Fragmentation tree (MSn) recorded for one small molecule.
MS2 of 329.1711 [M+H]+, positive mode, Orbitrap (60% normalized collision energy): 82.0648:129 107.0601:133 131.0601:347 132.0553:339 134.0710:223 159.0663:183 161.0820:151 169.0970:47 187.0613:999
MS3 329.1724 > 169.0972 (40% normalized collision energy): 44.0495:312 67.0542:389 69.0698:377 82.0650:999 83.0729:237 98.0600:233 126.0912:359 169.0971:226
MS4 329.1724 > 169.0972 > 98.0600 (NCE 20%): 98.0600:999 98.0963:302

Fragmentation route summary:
C16H21N6O2+ -(C8H8N4)-> C8H13N2O2+ -(C3H5NO)-> C5H8NO+
{"formula": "C16H20N6O2", "smiles": "CN1CC(CCNC(=O)Nc2cnn(-c3ccncc3)c2)CC1=O"}
